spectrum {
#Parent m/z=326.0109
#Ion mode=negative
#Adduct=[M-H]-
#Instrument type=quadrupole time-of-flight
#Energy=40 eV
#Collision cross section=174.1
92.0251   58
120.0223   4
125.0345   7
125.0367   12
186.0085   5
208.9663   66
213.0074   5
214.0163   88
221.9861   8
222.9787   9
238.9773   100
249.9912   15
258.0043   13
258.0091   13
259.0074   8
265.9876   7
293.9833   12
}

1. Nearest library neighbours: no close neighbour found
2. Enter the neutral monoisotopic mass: 327.0177
3. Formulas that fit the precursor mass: C13H11Cl2N3O3 (+1.3 ppm), C11H6F5NO5 (+4.8 ppm), C10H15Cl2N3O3S (-9.0 ppm); 97 CHNOPSFCl formulas within 10 ppm
4. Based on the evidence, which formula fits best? C13H11Cl2N3O3
5. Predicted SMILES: N(C(=O)c1cc[nH]n1)C(C(=O)OC)c1ccc(Cl)cc1Cl
